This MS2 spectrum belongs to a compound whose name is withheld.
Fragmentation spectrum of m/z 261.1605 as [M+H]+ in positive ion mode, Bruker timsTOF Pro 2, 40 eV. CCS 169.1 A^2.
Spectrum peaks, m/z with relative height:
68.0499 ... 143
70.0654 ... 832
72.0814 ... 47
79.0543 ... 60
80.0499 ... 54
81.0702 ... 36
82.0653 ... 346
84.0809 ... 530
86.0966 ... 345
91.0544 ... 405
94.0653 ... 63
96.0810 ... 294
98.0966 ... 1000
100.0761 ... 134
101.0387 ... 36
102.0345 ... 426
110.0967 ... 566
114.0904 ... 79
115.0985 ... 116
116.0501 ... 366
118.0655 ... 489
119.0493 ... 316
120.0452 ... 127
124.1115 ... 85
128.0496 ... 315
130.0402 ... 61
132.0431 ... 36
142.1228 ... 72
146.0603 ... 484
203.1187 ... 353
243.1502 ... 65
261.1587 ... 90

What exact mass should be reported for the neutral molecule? 260.1525. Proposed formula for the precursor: C15H21N2O2+. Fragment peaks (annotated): 110.0967 C7H12N+; 98.0966 C6H12N+; 70.0654 C4H8N+. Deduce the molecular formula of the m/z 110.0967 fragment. C7H12N+. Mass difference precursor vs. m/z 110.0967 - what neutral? C8H9NO2. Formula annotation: C15H20N2O2. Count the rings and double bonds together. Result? 7. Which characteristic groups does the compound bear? tertiary amine; nitrile; benzene ring; morpholine. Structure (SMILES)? C(COc1ccc(C#N)cc1)N1CC(C)OC(C)C1.
